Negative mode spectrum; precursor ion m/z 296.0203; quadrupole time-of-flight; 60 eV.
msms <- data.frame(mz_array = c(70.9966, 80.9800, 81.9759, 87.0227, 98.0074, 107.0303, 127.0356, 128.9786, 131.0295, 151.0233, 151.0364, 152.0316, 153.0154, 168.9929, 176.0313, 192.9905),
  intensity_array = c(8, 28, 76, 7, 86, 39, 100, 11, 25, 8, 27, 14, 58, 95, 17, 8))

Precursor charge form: [M-H]-. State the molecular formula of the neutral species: C13H9F2NO3S. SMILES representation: O=C(Cc1ccc(F)c(F)c1)Nc1cc(C(=O)O)cs1.
